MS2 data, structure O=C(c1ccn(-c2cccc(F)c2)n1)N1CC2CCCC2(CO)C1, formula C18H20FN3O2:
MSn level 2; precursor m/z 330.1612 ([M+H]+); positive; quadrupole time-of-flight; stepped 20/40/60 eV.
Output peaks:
mz <- c(107.0297, 114.0342, 124.1125, 134.0407, 141.0452, 160.0438, 189.0466, 312.1505, 330.1624)
intensity <- c(4, 2, 4, 20, 4, 8, 100, 2, 66)
CCS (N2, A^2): 179.6
